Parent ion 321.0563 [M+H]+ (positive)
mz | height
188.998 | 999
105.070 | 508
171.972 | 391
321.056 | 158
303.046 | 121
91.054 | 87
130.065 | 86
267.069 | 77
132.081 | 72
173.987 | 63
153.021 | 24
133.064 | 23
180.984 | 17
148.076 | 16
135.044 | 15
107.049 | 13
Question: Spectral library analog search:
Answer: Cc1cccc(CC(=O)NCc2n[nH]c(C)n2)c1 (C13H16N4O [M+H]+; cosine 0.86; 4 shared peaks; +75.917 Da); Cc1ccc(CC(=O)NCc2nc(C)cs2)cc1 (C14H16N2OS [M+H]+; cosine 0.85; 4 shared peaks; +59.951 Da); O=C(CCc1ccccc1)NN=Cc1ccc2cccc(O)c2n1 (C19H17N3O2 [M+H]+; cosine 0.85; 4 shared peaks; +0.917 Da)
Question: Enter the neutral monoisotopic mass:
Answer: 320.0483
Question: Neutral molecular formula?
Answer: C16H14Cl2N2O
Question: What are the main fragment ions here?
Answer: 188.998 C7H7Cl2N2+, 171.972 C7H4Cl2N+, 105.070 C8H9+
Question: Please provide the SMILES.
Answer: O=C(CCc1ccccc1)NN=Cc1cccc(Cl)c1Cl
Question: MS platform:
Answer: Orbitrap ID-X
Question: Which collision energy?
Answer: NCE 30
